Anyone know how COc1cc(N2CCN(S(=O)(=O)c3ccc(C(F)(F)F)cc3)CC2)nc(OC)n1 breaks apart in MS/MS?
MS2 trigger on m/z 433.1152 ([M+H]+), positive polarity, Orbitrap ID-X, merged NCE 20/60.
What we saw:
| m/z | rel. int. | ion |
|---|---|---|
| 433.115 | 100 | C17H20F3N4O4S+ |
| 182.092 | 37 | C8H12N3O2+ |
| 154.061 | 35 | C6H8N3O2+ |
| 168.077 | 32 | C7H10N3O2+ |
| 209.103 | 22 | C9H13N4O2+ |
| 180.077 | 17 | C8H10N3O2+ |
| 156.077 | 15 | C6H10N3O2+ |
| 169.085 | 11 | C7H11N3O2+ |
| 223.119 | 9 | C10H15N4O2+ |
| 196.108 | 3 | C9H14N3O2+ |
| 140.058 | 2 | C6H8N2O2+ |
| 166.061 | 2 | C7H8N3O2+ |
